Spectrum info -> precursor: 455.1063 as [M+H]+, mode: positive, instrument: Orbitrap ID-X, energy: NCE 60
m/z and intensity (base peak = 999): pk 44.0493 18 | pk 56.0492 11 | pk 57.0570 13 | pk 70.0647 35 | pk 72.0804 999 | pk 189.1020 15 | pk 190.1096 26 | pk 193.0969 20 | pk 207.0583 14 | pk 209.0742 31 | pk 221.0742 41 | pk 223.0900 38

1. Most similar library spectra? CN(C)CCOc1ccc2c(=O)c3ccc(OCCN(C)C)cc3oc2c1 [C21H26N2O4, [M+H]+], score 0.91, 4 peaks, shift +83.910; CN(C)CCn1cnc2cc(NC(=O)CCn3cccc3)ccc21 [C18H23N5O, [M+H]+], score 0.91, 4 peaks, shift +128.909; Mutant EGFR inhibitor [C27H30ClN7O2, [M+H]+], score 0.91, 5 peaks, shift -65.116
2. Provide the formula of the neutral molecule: C20H24Cl2N4O2S
3. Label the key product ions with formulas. 223.0900 C11H15N2OS+; 221.0742 C11H13N2OS+; 72.0804 C4H10N+
4. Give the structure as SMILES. CN(C)CCn1c2c(c(SCC(=O)Nc3ccc(Cl)c(Cl)c3)nc1=O)CCCC2
